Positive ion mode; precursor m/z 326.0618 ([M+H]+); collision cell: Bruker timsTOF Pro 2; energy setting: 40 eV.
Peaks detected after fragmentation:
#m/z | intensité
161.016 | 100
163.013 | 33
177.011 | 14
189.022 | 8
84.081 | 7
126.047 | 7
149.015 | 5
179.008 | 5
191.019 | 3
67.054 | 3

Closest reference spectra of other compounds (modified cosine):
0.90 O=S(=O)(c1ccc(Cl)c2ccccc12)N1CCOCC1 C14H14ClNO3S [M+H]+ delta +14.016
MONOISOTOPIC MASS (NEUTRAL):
325.0539
Top-ranked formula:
C15H16ClNO3S
Predicted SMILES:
O=S(=O)(NCC1CCCO1)c1ccc(Cl)c2ccccc12
